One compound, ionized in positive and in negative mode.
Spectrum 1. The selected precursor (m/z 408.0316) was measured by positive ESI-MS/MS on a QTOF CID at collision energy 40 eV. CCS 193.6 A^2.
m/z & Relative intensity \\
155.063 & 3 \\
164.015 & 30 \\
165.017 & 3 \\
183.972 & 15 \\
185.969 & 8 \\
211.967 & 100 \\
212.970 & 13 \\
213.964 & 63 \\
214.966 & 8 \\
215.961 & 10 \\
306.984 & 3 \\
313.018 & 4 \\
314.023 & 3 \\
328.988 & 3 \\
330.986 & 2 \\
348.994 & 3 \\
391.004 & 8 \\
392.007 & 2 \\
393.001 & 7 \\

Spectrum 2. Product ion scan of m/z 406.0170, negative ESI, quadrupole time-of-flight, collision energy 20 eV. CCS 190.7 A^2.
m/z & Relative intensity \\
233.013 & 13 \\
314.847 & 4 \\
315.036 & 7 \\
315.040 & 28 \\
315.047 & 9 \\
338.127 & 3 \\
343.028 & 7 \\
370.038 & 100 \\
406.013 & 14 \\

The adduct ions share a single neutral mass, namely 407.0243 from 408.0316 as [M+H]+, 407.0243 from 406.0170 as [M-H]-.
{"formula": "C18H12Cl2FN3O3", "fragments": "from the [M+H]+ precursor, 391.004 C18H10Cl2FN2O3+, 313.018 C16H7ClFN2O2+, 211.967 C9H4Cl2NO+, 183.972 C8H4Cl2N+, 164.015 C8H3FNO2+", "smiles": "Cc1onc(-c2ccc(Cl)cc2Cl)c1C(=O)Nc1ccc(F)c(C(N)=O)c1"}
